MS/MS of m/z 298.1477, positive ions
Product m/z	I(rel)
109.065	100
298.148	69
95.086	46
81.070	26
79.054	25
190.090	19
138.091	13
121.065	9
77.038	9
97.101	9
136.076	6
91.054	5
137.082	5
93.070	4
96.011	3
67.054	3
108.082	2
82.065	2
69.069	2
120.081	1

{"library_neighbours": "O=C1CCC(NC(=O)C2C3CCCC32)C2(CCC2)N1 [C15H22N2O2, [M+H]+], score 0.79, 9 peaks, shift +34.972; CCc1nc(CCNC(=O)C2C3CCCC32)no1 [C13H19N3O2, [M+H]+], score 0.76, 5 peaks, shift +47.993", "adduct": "[M+H-CH3OH]+", "formula": "C16H27NO4S", "precursor_ion": "C15H24NO3S+", "fragments": "190.090 C8H16NO2S+, 109.065 C7H9O+, 95.086 C7H11+, 81.070 C6H9+, 79.054 C6H7+", "groups": "ester, methoxy, sulfonamide, piperidine", "smiles": "COC(=O)C1CC12CCN(S(=O)(=O)CCC1CCCC1)CC2", "instrument": "Bruker timsTOF Pro 2", "collision_energy": "20/40/60 eV combined", "ccs": "177.1"}
